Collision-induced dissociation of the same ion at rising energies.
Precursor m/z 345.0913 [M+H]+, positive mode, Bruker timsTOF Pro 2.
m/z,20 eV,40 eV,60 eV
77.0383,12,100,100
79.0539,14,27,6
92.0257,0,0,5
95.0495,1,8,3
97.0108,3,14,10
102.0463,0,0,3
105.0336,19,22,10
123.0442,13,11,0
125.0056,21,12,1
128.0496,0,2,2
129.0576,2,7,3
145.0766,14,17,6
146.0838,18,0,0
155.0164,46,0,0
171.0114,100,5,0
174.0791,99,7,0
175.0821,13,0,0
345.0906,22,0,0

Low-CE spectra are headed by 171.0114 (C7H7O3S+); high-CE spectra are headed by 77.0383 (C6H5+).
Note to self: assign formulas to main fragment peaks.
174.0791 C10H10N2O+, 171.0114 C7H7O3S+, 155.0164 C7H7O2S+, 146.0838 C9H10N2+, 145.0766 C9H9N2+, 125.0056 C6H5OS+, 105.0336 C7H5O+, 97.0108 C5H5S+
Anyone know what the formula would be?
C17H16N2O4S
Any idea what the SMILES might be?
c1ccccc1-c1onc(C)c1NS(=O)(=O)c1ccccc1OC
